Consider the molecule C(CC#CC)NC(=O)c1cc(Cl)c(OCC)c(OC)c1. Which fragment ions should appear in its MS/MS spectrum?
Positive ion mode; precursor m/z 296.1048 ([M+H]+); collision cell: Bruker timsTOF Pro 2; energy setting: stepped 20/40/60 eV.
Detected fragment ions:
strong (>30%): 185.001 [C8H6ClO3+] 213.032 [C10H10ClO3+] 296.106 [C15H19ClNO3+]
medium (5-30%): 129.011 [C6H6ClO+] 141.982 157.006 [C7H6ClO2+] 268.074 [C13H15ClNO3+]
weak (<5%): 79.019 [C5H3O+] 85.992 94.042 99.000 113.987 143.998 182.985 [C8H4ClO3+]
CCS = 170.5
